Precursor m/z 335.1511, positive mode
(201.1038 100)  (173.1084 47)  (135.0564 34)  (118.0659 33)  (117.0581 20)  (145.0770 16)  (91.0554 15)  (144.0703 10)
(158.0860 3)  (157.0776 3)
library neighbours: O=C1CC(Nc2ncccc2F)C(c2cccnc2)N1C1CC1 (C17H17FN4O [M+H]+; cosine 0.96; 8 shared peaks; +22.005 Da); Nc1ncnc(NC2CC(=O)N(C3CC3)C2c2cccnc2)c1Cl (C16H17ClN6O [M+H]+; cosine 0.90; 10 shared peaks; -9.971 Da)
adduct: [M+H]+
candidate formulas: C19H18N4O2 (+2.5 ppm), C15H24ClFN2O3 (-6.4 ppm), C17H28Cl2O2 (-8.4 ppm), C13H23ClN4O4 (+9.1 ppm), C17H17F3N4 (+9.9 ppm); 57 CHNOPSFCl formulas within 10 ppm
formula: C19H18N4O2
fragments: 201.1038 C12H13N2O+, 173.1084 C11H13N2+, 158.0860 C10H10N2+, 145.0770 C9H9N2+, 144.0703 C9H8N2+, 135.0564 C7H7N2O+, 118.0659 C8H8N+, 117.0581 C8H7N+
smiles: O=C1CC(Nc2nc3ccccc3o2)C(c2cccnc2)N1C1CC1
instrument: Bruker timsTOF Pro 2
collision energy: stepped 20/40/60 eV
ccs: 185.1
